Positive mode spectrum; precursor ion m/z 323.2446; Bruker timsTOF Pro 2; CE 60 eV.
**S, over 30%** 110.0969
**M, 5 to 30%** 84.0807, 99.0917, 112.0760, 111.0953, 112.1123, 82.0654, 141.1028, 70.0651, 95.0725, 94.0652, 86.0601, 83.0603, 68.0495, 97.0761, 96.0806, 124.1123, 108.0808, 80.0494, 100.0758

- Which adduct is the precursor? [M+H]+
- Predicted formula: C17H30N4O2
- Which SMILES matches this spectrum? CC(=O)N1CCN(C2CN(C(C)C(=O)NC3CC3)CC2C)CC1
